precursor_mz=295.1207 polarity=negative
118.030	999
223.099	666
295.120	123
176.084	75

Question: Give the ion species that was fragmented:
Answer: [M-H]-
Question: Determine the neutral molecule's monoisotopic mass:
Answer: 296.1273
Question: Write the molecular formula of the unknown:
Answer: C16H16N4O2
Question: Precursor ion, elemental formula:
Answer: C16H15N4O2-
Question: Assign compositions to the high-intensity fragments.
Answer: 223.099 C13H11N4-, 176.084 C9H10N3O-, 118.030 C7H4NO-
Question: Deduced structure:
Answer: CC(Oc1ccc(C#N)cc1)C(=O)Nc1cc(C2CC2)n[nH]1
Question: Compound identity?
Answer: 2-(4-cyanophenoxy)-N-(3-cyclopropyl-1H-pyrazol-5-yl)propanamide
Question: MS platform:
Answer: Bruker timsTOF Pro 2
Question: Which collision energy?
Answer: 20 eV
Question: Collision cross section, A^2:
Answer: 177.2
